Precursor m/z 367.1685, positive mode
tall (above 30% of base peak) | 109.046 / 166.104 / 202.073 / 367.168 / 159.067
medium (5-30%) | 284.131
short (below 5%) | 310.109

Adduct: [M+H]+
Formula: C19H19FN6O
Diagnostic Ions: 109.046 = fluorobenzyl
Smiles: O=C(NCc1cccnc1-n1cncn1)N(Cc1ccc(F)cc1)C1CC1
Instrument: Bruker timsTOF Pro 2
Collision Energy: 20 eV
Ccs: 185.8
